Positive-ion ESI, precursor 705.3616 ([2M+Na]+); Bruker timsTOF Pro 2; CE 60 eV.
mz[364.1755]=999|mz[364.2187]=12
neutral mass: 341.1852
formula: C18H23N5O2
fragments: 364.1755 C18H23N5NaO2+
rdbe: 10
